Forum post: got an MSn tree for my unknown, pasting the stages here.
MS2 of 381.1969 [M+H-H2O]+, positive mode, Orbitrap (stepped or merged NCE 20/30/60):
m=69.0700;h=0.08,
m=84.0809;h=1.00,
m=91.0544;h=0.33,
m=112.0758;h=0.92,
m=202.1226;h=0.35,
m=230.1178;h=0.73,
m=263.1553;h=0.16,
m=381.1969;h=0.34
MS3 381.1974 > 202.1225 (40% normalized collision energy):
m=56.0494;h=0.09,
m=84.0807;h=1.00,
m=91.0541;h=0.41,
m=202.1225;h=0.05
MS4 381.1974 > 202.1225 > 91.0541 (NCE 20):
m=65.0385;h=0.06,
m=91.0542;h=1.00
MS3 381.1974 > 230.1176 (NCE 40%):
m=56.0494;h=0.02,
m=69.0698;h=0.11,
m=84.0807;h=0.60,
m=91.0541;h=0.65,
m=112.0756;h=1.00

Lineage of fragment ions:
C23H26FN2O2+ -(C10H10FNO)-> C13H16NO+ -(C6H9NO)-> C7H7+
C23H26FN2O2+ -(C9H10FN)-> C14H16NO2+
formula: C23H27FN2O3
smiles: CC(O)(CNC(=O)C1CCCN(C(=O)Cc2ccccc2)C1)c1ccc(F)cc1
